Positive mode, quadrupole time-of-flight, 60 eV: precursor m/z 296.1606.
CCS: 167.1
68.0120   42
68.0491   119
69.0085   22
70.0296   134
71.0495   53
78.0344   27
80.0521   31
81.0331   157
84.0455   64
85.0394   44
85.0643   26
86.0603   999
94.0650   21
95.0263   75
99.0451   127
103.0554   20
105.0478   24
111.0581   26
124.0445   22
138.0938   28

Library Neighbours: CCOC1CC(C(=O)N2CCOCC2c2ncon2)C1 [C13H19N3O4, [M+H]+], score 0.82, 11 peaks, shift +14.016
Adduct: [M+H]+
Candidate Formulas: C14H21N3O4 (+0.4 ppm), C12H23F2N3OS (+1.1 ppm), C12H20F3N3O2 (+8.7 ppm), C14H21F4NO (-8.8 ppm); 19 CHNOPSFCl formulas within 10 ppm
Formula: C14H21N3O4
Fragments: 99.0451 C5H7O2+; 95.0263 C4H3N2O+; 86.0603 C4H8NO+; 84.0455 C4H6NO+; 81.0331 C5H5O+; 71.0495 C4H7O+; 70.0296 C3H4NO+; 68.0491 C4H6N+
Smiles: CCOC1CC(C(=O)N2CCOCC2c2noc(C)n2)C1
